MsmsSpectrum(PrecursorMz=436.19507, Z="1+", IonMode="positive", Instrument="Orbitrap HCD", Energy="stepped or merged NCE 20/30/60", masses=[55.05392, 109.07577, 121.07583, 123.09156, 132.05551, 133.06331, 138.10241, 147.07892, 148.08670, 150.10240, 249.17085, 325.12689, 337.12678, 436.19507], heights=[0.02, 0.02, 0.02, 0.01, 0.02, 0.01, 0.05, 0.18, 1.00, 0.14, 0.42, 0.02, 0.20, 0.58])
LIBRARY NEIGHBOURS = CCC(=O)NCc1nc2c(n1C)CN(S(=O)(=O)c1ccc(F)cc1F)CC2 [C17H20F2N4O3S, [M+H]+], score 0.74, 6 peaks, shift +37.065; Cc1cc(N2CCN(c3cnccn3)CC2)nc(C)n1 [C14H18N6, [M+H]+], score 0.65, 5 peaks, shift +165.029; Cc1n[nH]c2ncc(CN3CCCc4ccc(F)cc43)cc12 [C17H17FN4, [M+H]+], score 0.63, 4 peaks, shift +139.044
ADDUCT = [M+H]+
NEUTRAL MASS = 435.1882
CANDIDATE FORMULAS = C14H32F2N5O4PS (-0.6 ppm), C21H24F3N5O2 (-1.0 ppm), C13H31FN5O8P (-3.8 ppm), C25H32Cl2FN (-4.1 ppm), C14H31ClFN5O7 (-4.2 ppm); 71 CHNOPSFCl formulas within 5 ppm
FORMULA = C21H24F3N5O2
RDBE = 11
SMILES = Cn1c(CNC(=O)C2CCC2)nc2c1CN(C(=O)Nc1ccc(C(F)(F)F)cc1)CC2
